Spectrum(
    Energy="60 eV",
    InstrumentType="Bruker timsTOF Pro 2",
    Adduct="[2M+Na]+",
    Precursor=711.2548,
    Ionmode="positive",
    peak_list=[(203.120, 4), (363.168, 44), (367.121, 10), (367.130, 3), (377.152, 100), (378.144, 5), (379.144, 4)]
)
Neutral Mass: 344.1336
Precursor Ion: C38H36F4N4NaO4+
Formula: C19H18F2N2O2
Rdbe: 11
Groups: amide, benzene ring, aryl fluoride
Name: 2-[(3,4-difluorophenyl)formamido]-N-(2-methyl-2,3-dihydro-1H-inden-2-yl)acetamide
Smiles: CC1(NC(=O)CNC(=O)c2ccc(F)c(F)c2)Cc2ccccc2C1
